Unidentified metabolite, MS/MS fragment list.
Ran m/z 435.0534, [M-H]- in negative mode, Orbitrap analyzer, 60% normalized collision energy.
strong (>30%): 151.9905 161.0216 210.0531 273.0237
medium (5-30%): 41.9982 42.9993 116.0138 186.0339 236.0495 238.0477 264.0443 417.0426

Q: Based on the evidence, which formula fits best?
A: C19H13BClF3N2O4
Q: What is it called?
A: HSL-IN-1
Q: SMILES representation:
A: O=C(Nc1ccc(Cl)cc1B(O)O)c1ccc(Oc2ccc(C(F)(F)F)cc2)nc1
